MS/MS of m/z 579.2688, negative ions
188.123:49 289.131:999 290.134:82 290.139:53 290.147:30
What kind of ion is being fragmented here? [2M-H]-
Give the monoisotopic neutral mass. 290.1379
Composition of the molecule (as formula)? C14H18N4O3
Note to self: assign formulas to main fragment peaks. 289.131 C14H17N4O3-
Instrument: Bruker timsTOF Pro 2
CE: 20 eV
Collision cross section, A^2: 246.1
